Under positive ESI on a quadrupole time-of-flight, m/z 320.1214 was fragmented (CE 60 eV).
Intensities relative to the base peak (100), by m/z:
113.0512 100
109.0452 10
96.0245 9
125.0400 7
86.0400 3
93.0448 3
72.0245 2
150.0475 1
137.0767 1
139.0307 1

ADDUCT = [M+H]+
FRAGMENTS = 125.0400 C7H6FO+, 113.0512 C5H6FN2+, 109.0452 C7H6F+, 96.0245 C5H3FN+, 93.0448 C5H5N2+
FORMULA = C16H15F2N3O2
RDBE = 10
GROUPS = urea, benzene ring, pyridine, aryl fluoride
SMILES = O=C(Nc1ccncc1F)NC1CCCOc2cc(F)ccc21
